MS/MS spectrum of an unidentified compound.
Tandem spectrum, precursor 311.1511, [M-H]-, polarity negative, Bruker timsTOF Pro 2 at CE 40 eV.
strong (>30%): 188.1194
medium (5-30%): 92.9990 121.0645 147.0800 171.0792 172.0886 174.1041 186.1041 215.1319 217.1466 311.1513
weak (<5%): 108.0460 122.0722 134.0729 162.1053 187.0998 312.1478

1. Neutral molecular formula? C17H20N4O2
2. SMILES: O=C(c1ccco1)N1CC(c2nc(C3CC3)n[nH]2)C(C2CC2)C1
